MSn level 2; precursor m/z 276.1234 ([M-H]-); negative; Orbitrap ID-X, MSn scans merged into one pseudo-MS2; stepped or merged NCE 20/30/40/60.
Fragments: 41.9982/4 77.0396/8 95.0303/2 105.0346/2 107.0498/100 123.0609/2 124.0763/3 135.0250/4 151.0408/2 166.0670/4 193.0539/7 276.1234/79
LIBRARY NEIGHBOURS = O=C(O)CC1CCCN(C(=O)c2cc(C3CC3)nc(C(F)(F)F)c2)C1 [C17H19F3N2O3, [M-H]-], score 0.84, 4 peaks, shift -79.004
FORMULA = C15H19NO4
SMILES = O=C(O)C1CCC(C)N(C(=O)OCc2ccccc2)C1
